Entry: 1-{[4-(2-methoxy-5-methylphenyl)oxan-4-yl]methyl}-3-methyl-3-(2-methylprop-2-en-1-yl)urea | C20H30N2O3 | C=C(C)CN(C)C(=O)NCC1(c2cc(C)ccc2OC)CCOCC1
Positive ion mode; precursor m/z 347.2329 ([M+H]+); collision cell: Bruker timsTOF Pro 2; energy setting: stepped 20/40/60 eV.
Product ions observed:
DOMINANT:
86.097 / 347.233
INTERMEDIATE:
112.076 / 129.103 / 135.081 / 173.097 / 201.129 / 225.161
